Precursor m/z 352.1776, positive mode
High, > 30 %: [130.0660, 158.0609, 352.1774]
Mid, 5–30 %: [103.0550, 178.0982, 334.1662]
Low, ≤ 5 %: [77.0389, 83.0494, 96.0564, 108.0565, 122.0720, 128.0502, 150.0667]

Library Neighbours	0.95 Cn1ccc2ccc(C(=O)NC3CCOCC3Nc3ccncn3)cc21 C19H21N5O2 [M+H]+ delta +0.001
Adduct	[M+H]+
Candidate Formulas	C16H22FN5O3 (-1.0 ppm), C8H24ClF2N9O2 (-1.8 ppm), C19H21N5O2 (+2.3 ppm), C16H31ClNO3P (-7.6 ppm), C13H25F4NO5 (+9.8 ppm); 40 CHNOPSFCl formulas within 10 ppm
Formula	C19H21N5O2
Fragments	334.1662 C19H20N5O+, 178.0982 C9H12N3O+, 158.0609 C10H8NO+, 130.0660 C9H8N+, 108.0565 C5H6N3+, 96.0564 C4H6N3+, 77.0389 C6H5+
Neutral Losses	H2O (water) to 334.1662
Diagnostic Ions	77.0389 = phenyl
Smiles	Cn1ccc2c(C(=O)NC3CCOCC3Nc3ccncn3)cccc21
Name	1-methyl-N-[(3S,4S)-3-[(pyrimidin-4-yl)amino]oxan-4-yl]-1H-indole-4-carboxamide
Instrument	Bruker timsTOF Pro 2
Collision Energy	stepped 20/40/60 eV
Ccs	190.9
